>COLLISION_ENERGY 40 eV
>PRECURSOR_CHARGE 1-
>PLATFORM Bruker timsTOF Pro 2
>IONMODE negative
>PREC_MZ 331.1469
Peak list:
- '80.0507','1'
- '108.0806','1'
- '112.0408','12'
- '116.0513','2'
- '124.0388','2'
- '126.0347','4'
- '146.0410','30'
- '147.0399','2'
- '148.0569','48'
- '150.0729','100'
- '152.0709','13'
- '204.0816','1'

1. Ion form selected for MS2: [M-H]-
2. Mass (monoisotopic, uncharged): 332.1536
3. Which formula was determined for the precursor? C18H20FN2O3-
4. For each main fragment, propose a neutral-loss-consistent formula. 152.0709 C8H10NO2-; 150.0729 C9H9FN-; 148.0569 C9H7FN-; 146.0410 C9H5FN-; 112.0408 C5H6NO2-
5. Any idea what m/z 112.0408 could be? C5H6NO2-
6. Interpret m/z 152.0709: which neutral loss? C10H10FNO
7. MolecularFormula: C18H21FN2O3
8. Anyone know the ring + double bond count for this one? 9
9. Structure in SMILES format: C(=O)(O)C1CCC(C(=O)N2CCCc3cc(F)ccc32)N1C1CC1
